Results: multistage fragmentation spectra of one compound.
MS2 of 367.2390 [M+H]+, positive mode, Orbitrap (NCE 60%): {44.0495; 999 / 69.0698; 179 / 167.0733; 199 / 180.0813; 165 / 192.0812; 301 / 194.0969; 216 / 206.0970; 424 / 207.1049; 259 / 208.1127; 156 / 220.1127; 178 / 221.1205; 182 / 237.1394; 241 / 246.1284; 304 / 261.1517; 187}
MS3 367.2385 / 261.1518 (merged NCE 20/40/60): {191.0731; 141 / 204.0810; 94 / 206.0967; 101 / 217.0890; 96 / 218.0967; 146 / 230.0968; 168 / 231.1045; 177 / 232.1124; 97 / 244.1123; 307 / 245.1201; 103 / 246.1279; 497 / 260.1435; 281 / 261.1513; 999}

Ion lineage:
C23H31N2O2+, minus C4H12NO2 gives C19H19N+
{"formula": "C23H30N2O2", "class": "Clavines and derivatives", "np_class": "Alkaloids; Tryptophan alkaloids; Ergot alkaloids", "name": "Fumigaclavine C", "smiles": "C=CC(C)(C)c1[nH]c2cccc3c2c1CC1C3C(OC(C)=O)C(C)CN1C", "main_genus": "Aspergillus"}
